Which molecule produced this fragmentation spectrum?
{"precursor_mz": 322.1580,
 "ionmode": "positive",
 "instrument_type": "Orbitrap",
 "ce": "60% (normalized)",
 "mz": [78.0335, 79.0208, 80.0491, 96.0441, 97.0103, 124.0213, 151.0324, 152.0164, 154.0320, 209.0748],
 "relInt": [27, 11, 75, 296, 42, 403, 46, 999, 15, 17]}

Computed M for [M+H]+: 322.1580 - 1.0073 = 321.1507
5 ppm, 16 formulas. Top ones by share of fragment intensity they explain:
C16H23N3O2S -1.2 ppm, 100%
C11H24ClN7S +1.5 ppm, 82%
C9H20FN9OS +3.6 ppm, 100%
C13H24FN3O3S -4.7 ppm, 46%
Parsimony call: C16H23N3O2S (-1.2 ppm, RDBE 7) beats C9H20FN9OS, which covers the fragments equally but needs more heteroatom kinds.
Identify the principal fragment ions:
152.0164 C7H6NOS+, loss of C9H18N2O
151.0324 C7H7N2S+, loss of C9H17NO2
124.0213 C6H6NS+, loss of C10H18N2O2
96.0441 C5H6NO+, loss of C11H18N2OS
80.0491 C5H6N+, loss of C11H18N2O2S
Bond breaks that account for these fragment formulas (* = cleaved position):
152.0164 *C(=O)c1cccnc1SC
124.0213 *c1cccnc1SC
80.0491 *c1cccnc1*
Here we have 1-[2-(methylsulfanyl)pyridine-3-carbonyl]-4-(oxolan-3-yl)-1,4-diazepane, C16H23N3O2S, whose SMILES is CSc1ncccc1C(=O)N1CCCN(C2CCOC2)CC1.
